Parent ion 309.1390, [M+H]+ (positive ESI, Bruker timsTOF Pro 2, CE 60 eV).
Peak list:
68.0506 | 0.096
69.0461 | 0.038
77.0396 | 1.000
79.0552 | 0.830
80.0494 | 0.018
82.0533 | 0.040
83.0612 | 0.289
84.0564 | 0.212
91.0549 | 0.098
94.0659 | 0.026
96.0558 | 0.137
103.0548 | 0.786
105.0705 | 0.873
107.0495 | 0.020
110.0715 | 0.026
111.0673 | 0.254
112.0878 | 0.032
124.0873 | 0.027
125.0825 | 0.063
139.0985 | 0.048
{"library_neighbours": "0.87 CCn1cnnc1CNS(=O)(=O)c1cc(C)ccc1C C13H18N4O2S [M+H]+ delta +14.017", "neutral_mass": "308.1307", "candidate_formulas": "C14H20N4O2S (+3.3 ppm), C9H18F2N8S (-8.4 ppm), C15H21N2O3P (+8.9 ppm); 36 CHNOPSFCl formulas within 10 ppm", "formula": "C14H20N4O2S", "diagnostic_ions": "91.0549 = benzyl/tropylium; 77.0396 = phenyl", "smiles": "CCc1ccccc1S(=O)(=O)NCc1c(C)nnn1CC"}
